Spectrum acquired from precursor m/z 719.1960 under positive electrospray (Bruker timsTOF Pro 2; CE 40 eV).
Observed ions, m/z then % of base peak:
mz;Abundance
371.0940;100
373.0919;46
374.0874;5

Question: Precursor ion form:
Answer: [2M+Na]+
Question: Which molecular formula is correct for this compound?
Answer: C18H18ClFN2O2
Question: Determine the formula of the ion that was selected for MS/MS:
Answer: C36H36Cl2F2N4NaO4+
